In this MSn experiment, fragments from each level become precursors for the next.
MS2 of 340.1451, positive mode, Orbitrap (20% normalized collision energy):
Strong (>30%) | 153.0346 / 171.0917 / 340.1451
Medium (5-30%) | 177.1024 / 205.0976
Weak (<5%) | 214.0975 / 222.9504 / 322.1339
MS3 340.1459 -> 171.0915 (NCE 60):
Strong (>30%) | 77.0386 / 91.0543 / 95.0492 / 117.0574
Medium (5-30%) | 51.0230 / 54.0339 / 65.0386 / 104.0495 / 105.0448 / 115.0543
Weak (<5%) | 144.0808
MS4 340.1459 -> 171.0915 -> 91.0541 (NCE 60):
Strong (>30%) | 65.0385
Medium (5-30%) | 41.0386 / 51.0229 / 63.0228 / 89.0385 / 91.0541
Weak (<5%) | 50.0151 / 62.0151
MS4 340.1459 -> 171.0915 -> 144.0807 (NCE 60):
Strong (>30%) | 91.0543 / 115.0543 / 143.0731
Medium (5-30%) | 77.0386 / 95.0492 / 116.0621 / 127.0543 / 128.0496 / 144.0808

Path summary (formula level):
C19H19FN3O2+ -(C8H8FNO2)-> C11H11N2+ -(C4H4N2)-> C7H7+
C19H19FN3O2+ -(C8H8FNO2)-> C11H11N2+ -(CHN)-> C10H10N+
Adduct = [M+H]+
Formula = C19H18FN3O2
Smiles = COc1ccc(C(=O)NCCc2ccn(-c3ccccc3)n2)c(F)c1
